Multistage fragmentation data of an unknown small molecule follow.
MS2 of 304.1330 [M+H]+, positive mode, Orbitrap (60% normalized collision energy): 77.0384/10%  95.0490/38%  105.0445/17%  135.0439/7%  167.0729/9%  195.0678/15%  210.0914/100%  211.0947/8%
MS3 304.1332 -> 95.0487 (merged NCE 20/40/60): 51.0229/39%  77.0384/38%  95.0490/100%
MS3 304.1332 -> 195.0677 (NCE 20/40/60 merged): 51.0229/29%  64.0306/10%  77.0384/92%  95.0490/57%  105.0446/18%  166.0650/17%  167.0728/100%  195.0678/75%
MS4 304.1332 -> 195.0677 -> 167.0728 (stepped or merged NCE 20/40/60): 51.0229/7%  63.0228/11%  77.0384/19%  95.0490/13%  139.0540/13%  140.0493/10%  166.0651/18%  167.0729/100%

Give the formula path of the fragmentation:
C20H18NO2+ -(C14H11NO)-> C6H7O+
C20H18NO2+ -(C7H9O)-> C13H9NO+ -(CO)-> C12H9N+
Neutral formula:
C20H17NO2
Translate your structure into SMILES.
COc1ccc(C(=Nc2ccccc2)Oc2ccccc2)cc1
